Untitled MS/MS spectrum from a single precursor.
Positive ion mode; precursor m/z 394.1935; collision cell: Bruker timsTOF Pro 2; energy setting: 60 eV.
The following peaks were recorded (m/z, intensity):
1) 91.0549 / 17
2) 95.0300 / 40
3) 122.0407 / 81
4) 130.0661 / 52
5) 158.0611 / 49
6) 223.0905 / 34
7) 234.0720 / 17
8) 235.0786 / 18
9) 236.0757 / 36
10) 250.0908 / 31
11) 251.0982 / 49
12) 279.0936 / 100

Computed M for [M+H]+: 394.1935 - 1.0073 = 393.1862
Candidates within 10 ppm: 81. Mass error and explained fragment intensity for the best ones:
C24H28NO2P +1.2 ppm, 74%
C23H24FN3O2 +2.5 ppm, 81%
C13H22F3N9O2 +3.5 ppm, 74%
C15H29ClFN7S -3.9 ppm, 71%
C23H24FN3O2 explains m/z 95.0300 as C6H4F+, a fragment for which C24H28NO2P has no subformula.
The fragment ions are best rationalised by C23H24FN3O2 (delta +2.5 ppm, RDBE 13).
Interpreting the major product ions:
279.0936 C17H12FN2O+, loss of C6H13NO
251.0982 C16H12FN2+, loss of C7H13NO2
250.0908 C16H11FN2+, loss of C7H14NO2
236.0757 C15H9FN2+, loss of C8H16NO2
95.0300 C6H4F+, loss of C17H21N3O2
What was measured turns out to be Cc1cccc(-c2nn(-c3ccc(F)cc3)cc2C(=O)N2CCC(C)(O)CC2)c1, i.e. C23H24FN3O2.
